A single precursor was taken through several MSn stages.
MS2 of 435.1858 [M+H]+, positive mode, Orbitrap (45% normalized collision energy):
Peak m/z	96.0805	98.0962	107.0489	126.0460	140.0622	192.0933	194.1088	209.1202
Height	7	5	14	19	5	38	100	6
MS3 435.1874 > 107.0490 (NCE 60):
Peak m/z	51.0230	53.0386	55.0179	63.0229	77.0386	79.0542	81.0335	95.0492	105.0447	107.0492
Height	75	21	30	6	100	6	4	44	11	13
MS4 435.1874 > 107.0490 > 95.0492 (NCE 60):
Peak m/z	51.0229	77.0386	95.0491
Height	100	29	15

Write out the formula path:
C21H28FN4O3S+ -(C14H21FN4O2S)-> C7H7O+ -(C)-> C6H7O+
FORMULA: C21H27FN4O3S
SMILES: C1(CNC(=O)Cc2ccc(S(=O)(=O)C(C)C)cc2)CCN(c2ncc(F)cn2)CC1
